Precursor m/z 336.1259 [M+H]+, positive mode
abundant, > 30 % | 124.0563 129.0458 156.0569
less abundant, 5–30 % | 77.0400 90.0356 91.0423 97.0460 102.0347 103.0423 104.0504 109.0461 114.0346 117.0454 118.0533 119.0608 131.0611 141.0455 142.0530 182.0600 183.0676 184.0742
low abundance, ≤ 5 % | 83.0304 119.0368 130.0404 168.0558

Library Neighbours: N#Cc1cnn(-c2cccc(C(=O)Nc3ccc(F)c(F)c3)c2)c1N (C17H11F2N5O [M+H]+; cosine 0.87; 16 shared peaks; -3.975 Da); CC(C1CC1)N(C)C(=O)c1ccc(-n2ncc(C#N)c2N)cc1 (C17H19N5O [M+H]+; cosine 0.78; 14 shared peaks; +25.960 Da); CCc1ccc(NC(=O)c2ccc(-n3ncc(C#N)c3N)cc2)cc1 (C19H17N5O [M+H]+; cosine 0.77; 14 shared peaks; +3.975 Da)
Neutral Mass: 335.1182
Formula: C18H14FN5O
Name: 4-(5-amino-4-cyano-1H-pyrazol-1-yl)-N-(4-fluoro-2-methylphenyl)benzamide
Smiles: Cc1cc(F)ccc1NC(=O)c1ccc(-n2ncc(C#N)c2N)cc1
Instrument: Bruker timsTOF Pro 2
Collision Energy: 60 eV
Ccs: 191.8
